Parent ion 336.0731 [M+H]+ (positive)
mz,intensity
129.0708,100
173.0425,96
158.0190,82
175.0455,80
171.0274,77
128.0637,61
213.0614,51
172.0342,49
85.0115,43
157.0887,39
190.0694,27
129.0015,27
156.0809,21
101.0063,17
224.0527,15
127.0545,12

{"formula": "C16H17NO3S2", "fragments": "175.0455 C10H9NS+, 173.0425 C11H9S+, 158.0190 C10H6S+", "rdbe": "9", "smiles": "Cc1ccsc1-c1cccc(NC(=O)C2CCS(=O)(=O)C2)c1", "instrument": "Bruker timsTOF Pro 2", "collision_energy": "60 eV", "ccs": "184.2"}
